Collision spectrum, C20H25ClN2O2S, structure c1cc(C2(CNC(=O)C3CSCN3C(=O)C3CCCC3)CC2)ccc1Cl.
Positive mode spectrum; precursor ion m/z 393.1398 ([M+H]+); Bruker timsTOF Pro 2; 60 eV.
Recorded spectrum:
**small peaks (≤ 5 %)** 182.073
**mid-size peaks (5–30 %)** 97.065,125.015,129.070,130.078,137.016,165.047
**big peaks (> 30 %)** 69.070,88.022
Ion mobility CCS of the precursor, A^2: 187.6
